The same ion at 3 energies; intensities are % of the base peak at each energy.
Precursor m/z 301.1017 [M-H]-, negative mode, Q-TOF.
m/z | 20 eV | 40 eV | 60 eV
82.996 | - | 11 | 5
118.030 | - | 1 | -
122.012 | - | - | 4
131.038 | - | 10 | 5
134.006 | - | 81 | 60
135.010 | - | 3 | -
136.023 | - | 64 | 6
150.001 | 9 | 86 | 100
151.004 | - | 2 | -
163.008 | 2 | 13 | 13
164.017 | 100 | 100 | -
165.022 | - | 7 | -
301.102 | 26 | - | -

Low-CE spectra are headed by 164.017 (C8H6NOS-); high-CE spectra are headed by 150.001 (C7H4NOS-).
FRAGMENTS	164.017 C8H6NOS-; 163.008 C8H5NOS-; 150.001 C7H4NOS-; 136.023 C7H6NS-; 134.006 C7H4NS-
FORMULA	C16H18N2O2S
SMILES	O=C(Cn1ccc(=O)c2sccc21)NC(C1CC1)C1CC1
